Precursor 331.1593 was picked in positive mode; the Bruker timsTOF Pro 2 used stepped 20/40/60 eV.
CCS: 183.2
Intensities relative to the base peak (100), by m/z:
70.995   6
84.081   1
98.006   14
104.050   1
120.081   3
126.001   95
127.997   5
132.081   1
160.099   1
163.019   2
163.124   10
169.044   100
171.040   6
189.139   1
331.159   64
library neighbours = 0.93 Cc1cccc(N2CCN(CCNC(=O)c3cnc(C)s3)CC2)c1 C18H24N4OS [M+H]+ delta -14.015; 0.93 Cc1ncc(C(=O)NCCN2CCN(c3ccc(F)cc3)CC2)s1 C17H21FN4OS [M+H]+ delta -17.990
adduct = [M+H]+
neutral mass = 330.1514
candidate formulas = C17H28ClO2P (+1.5 ppm), C17H22N4OS (+1.8 ppm), C12H22F4N4S (+5.7 ppm), C13H22N4O6 (-5.8 ppm), C12H28FN2O3PS (-6.7 ppm); 46 CHNOPSFCl formulas within 10 ppm
formula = C17H22N4OS
fragments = 169.044 C7H9N2OS+; 163.124 C10H15N2+; 126.001 C5H4NOS+; 120.081 C8H10N+; 98.006 C4H4NS+
smiles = Cc1ncsc1C(=O)NCCN1CCN(c2ccccc2)CC1
